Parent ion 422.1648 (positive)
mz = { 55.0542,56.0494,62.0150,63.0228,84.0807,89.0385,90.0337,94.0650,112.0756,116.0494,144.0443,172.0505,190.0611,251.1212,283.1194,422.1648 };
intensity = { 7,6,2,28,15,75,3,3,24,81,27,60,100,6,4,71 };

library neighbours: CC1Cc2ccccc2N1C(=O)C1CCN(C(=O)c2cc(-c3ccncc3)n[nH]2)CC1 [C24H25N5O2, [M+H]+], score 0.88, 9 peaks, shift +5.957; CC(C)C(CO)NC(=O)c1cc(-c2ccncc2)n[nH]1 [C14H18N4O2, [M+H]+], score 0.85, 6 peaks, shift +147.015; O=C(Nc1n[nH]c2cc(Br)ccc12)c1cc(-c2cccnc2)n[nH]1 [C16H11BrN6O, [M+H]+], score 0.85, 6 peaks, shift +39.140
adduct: [M+H]+
neutral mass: 421.1572
formula: C22H23N5O2S
precursor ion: C22H24N5O2S+
fragments: 172.0505 C9H6N3O+, 116.0494 C8H6N+, 63.0228 C5H3+
groups: amide, thioether, benzene ring, pyridine, piperidine, pyrazole
smiles: CSc1cccc(NC(=O)C2CCN(C(=O)c3cc(-c4ccncc4)n[nH]3)CC2)c1
name: N-[3-(METHYLSULFANYL)PHENYL]-1-[5-(PYRIDIN-4-YL)-1H-PYRAZOLE-3-CARBONYL]PIPERIDINE-4-CARBOXAMIDE
instrument: Orbitrap ID-X, MSn scans merged into one pseudo-MS2
collision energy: stepped or merged NCE 20/40/45/60
